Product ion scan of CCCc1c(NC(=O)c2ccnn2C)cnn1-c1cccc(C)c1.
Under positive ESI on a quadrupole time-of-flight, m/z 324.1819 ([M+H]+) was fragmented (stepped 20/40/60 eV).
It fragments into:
(91.055,0.07) C7H7+
(109.040,0.54) C5H5N2O+
(118.066,0.04)
(160.113,0.09)
(199.123,0.05) C13H15N2+
(242.130,0.05) C14H16N3O+
(324.183,1.00) C18H22N5O+
Collision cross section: 184.2
